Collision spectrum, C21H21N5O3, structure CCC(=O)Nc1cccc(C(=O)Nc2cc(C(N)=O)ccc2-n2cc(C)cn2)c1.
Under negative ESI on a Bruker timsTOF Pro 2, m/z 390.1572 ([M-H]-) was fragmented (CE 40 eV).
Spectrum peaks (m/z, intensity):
m/z:81.044 relInt:100
m/z:182.017 relInt:3
m/z:183.042 relInt:96
m/z:186.067 relInt:71 ann:C10H8N3O-
m/z:214.108 relInt:4
m/z:308.102 relInt:55 ann:C17H14N3O3-
